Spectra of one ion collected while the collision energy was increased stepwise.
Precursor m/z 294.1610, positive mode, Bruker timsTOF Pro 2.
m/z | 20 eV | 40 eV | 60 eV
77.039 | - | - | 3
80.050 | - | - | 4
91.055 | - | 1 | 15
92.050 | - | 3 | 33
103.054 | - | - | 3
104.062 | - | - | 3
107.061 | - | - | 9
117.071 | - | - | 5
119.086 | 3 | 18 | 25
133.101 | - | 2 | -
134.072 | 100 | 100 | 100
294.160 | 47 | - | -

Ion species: [M+H]+. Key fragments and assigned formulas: 134.072 C7H8N3+, 119.086 C9H11+, 91.055 C7H7+. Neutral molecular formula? C18H19N3O. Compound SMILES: Cc1ccc(CCC(=O)Nc2nc3ccccc3[nH]2)c(C)c1. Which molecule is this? N-(1H-1,3-benzodiazol-2-yl)-3-(2,4-dimethylphenyl)propanamide.
